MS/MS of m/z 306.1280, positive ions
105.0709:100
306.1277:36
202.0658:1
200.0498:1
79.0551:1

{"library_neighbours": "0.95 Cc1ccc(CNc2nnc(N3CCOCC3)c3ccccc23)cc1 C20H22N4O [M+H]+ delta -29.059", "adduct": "[M+H]+", "neutral_mass": "305.1198", "candidate_formulas": "C11H22ClF2NO4 (+0.6 ppm), C12H20FN3O3S (-0.7 ppm), C15H19N3O2S (+3.0 ppm), C10H20ClN7S (+5.8 ppm), C8H19F3N5O2P (-7.0 ppm); 41 CHNOPSFCl formulas within 10 ppm", "formula": "C15H19N3O2S", "smiles": "c1(CSc2n[nH]c(=O)n2CC2CCCO2)ccccc1C", "instrument": "Bruker timsTOF Pro 2", "collision_energy": "20 eV", "ccs": "165.1"}
